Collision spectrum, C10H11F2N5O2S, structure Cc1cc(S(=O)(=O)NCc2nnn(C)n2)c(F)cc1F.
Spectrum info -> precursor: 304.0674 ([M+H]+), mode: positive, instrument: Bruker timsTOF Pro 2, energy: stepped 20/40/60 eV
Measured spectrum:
strong (>30%): 127.0358 143.0308 176.0243 190.9980 304.0677
medium (5-30%): 69.0447 95.0293 101.0199 107.0294 115.0355 155.0421 286.0575
Collision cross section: 161.7
